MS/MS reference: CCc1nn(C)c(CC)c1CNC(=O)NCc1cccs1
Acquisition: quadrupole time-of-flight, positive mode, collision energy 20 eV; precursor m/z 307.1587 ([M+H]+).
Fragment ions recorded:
# m/z (Th)	Abundance	annotation
139.1235	61	C8H15N2+
151.1236	100	C9H15N2+
194.1296	15	C10H16N3O+
307.1593	69	C15H23N4OS+
CCS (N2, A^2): 173.2
